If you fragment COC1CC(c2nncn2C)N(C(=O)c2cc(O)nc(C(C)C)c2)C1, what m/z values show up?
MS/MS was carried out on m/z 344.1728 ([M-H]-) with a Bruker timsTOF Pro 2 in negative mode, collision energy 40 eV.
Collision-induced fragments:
mz = np.array([102.0299,108.0806,136.0765,164.0699,254.0927,255.1008,261.1260,344.1720])
intensity = np.array([21,245,1000,248,470,255,198,237])
assignment = ["","C7H10N-","C8H10NO-","C9H10NO2-","","","C14H17N2O3-","C17H22N5O3-"]
